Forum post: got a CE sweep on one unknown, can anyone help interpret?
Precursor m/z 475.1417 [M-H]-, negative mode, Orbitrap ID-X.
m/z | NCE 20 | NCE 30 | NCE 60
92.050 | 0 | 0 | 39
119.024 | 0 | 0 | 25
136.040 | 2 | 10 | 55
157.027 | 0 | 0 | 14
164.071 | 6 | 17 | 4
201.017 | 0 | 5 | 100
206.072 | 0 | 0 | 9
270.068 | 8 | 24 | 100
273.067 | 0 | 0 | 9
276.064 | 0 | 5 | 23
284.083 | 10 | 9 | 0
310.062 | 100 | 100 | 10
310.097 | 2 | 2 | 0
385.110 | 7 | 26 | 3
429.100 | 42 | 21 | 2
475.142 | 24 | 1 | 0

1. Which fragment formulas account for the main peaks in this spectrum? 429.100 C23H14FN4O4-; 201.017 C9H3N3O3-; 136.040 C7H6NO2-; 92.050 C6H6N-
2. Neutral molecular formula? C25H21FN4O5
3. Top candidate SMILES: CCOC(=O)c1ccccc1NC(=O)Cn1c(=O)n(Cc2ccc(F)cc2)c(=O)c2ncccc21
